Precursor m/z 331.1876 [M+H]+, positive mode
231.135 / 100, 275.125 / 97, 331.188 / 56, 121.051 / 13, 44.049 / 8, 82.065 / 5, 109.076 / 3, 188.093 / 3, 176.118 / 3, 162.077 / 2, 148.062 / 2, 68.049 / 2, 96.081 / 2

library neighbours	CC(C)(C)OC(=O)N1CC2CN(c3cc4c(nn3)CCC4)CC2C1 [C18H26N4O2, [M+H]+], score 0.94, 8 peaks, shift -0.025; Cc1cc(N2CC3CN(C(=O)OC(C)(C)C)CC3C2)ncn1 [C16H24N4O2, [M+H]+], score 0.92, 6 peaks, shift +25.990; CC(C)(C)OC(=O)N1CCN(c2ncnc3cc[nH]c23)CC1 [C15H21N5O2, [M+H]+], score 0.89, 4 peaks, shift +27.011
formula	C16H22N6O2
precursor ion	C16H23N6O2+
smiles	CC(C)(C)OC(=O)N1CC2CN(c3ccc4nncn4n3)CC2C1
instrument	Orbitrap ID-X, MSn scans merged into one pseudo-MS2
collision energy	stepped or merged NCE 20/30/40/60
